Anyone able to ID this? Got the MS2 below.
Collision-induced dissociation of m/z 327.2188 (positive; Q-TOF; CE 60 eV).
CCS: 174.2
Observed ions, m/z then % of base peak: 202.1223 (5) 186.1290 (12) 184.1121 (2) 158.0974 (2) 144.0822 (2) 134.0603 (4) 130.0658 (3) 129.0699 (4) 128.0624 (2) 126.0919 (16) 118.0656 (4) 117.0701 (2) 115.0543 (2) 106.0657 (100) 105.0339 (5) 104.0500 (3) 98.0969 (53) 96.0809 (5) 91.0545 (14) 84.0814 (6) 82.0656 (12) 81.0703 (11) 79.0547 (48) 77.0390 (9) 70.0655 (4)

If [M+H]+ is correct, the neutral compound is 327.2188 - 1.0073 = 326.2115 Da.
20 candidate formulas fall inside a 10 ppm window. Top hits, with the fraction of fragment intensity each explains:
C16H27FN4O2 -0.9 ppm, 91%
C17H31N2O2P -2.4 ppm, 90%
C19H26N4O +2.6 ppm, 100%
C12H23FN10 +7.4 ppm, 94%
C19H26N4O (+2.6 ppm, RDBE 9) gives the best fit to the product ions.
With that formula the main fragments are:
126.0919 C7H12NO+, loss of C12H15N3
106.0657 C7H8N+, loss of C12H19N3O
98.0969 C6H12N+, loss of C13H15N3O
91.0545 C7H7+, loss of C12H20N4O; benzyl/tropylium
79.0547 C6H7+, loss of C13H20N4O
The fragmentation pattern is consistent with Cc1cc(C)n(CC2CCCCN2C(C(N)=O)c2ccccc2)n1, formula C19H26N4O.
